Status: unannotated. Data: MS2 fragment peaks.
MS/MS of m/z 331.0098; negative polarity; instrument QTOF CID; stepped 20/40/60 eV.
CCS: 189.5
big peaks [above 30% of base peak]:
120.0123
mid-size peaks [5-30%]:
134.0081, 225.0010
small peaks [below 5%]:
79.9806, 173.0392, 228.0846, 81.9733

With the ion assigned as [M-H]-, the free molecule has mass 331.0098 + 1.0073 = 332.0171.
Elemental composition C11H13ClN4O2S2 (+0.7 ppm, RDBE 7), picked from 111 formulas within 10 ppm.
Product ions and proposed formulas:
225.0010 C8H6ClN4S-, loss of C3H6O2S
120.0123 C3H6NO2S-, loss of C8H6ClN3S
79.9806 H2NO2S-, loss of C11H10ClN3S
Substructure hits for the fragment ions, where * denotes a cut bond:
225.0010 *NCc1cn(Cc2ccc(Cl)s2)nn1
120.0123 *NS(=O)(=O)C1CC1
79.9806 *NS(*)(=O)=O
These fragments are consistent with N-({1-[(5-chlorothiophen-2-yl)methyl]-1H-1,2,3-triazol-4-yl}methyl)cyclopropanesulfonamide, C11H13ClN4O2S2 (O=S(=O)(NCc1cn(Cc2ccc(Cl)s2)nn1)C1CC1).
